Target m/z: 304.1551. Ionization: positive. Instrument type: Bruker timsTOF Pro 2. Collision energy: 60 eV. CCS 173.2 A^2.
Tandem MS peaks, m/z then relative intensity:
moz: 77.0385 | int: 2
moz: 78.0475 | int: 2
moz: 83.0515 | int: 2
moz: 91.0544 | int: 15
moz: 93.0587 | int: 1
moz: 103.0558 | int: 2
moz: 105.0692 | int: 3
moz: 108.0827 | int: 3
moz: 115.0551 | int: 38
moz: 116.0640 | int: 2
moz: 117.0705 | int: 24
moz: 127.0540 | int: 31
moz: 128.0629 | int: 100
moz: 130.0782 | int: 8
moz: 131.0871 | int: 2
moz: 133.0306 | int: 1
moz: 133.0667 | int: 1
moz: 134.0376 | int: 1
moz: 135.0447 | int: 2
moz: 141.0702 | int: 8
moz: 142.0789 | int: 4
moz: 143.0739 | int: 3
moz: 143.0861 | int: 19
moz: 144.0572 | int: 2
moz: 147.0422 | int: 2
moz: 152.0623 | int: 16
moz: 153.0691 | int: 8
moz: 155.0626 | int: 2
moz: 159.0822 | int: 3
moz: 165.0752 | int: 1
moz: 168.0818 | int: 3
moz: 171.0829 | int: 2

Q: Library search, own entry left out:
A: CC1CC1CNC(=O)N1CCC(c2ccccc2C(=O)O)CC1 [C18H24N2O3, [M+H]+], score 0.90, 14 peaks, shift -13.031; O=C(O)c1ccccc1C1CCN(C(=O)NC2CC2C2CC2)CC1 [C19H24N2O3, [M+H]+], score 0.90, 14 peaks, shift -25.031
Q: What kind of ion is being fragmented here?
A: [M+H]+
Q: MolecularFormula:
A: C17H21NO4
Q: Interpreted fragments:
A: 143.0861 C11H11+; 128.0629 C10H8+; 127.0540 C10H7+; 117.0705 C9H9+; 115.0551 C9H7+
Q: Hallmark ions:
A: 91.0544 = benzyl/tropylium
Q: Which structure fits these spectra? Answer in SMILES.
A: O=C(O)c1ccccc1C1CCN(C(=O)C2CC(O)C2)CC1
